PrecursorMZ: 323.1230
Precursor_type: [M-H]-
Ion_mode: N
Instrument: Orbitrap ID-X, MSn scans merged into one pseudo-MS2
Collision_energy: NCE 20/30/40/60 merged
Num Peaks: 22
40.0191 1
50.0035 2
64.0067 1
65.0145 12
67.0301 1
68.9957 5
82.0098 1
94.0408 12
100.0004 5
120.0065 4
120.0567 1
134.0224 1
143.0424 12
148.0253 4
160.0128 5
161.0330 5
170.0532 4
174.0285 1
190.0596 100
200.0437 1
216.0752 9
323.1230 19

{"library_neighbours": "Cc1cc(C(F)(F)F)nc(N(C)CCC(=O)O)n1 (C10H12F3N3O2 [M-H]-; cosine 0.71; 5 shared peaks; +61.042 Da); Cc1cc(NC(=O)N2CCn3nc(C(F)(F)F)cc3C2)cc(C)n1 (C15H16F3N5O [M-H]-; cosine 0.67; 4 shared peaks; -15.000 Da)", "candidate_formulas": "C14H23F2O4P (+0.2 ppm), C14H15F3N6 (-2.3 ppm), C11H16N8O4 (+2.5 ppm), C24H17F (-3.6 ppm), C9H21FN8S2 (-3.7 ppm); 23 CHNOPSFCl formulas within 5 ppm", "formula": "C14H15F3N6", "fragments": "216.0752 C9H9F3N3-; 190.0596 C7H7F3N3-; 170.0532 C7H6F2N3-; 161.0330 C6H4F3N2-; 148.0253 C5H3F3N2-; 143.0424 C6H5F2N2-; 94.0408 C4H4N3-; 68.9957 CF3-", "groups": "pyrimidine, trifluoromethyl", "smiles": "Cc1nc(N(C)C2CN(c3cnccn3)C2)cc(C(F)(F)F)n1"}
